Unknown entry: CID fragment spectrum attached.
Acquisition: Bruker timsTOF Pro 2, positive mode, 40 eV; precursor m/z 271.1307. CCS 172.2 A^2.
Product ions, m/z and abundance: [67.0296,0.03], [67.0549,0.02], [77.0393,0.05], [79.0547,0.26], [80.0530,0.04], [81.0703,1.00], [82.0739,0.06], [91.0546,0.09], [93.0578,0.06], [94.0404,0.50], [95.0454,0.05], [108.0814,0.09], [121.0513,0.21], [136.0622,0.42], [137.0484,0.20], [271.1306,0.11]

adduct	[M+H]+
formula	C13H14N6O
smiles	N#CC1(c2nc(-c3nccc(N)n3)no2)CCCCC1
